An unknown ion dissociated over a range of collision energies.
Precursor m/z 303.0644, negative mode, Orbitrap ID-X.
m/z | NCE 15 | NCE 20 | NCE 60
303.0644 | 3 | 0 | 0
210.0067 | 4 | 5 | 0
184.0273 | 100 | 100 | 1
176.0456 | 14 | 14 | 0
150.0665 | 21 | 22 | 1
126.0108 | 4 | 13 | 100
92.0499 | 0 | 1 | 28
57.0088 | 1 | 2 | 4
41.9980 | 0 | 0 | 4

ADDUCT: [M-H]-
FRAGMENTS: 92.0499 C6H6N-
FORMULA: C14H13ClN4O2
SMILES: O=C(NNC(=O)Nc1ccc(Cl)cc1)Nc1ccccc1
